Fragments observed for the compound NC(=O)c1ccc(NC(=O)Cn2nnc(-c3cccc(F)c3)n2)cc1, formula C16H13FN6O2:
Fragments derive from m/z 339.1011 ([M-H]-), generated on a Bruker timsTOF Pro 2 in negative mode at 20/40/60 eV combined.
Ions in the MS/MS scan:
[95.030]=2 (C6H4F-) | [100.019]=10 (C7H2N-) | [107.030]=15 | [120.026]=20 | [135.037]=29 | [135.056]=5 (C7H7N2O-) | [137.041]=5 | [161.036]=100 (C8H5N2O2-)
[163.043]=30 (C7H4FN4-) | [177.058]=3 (C8H6FN4-) | [190.062]=4 | [311.095]=7 | [339.102]=28 (C16H12FN6O2-)
CCS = 186.1
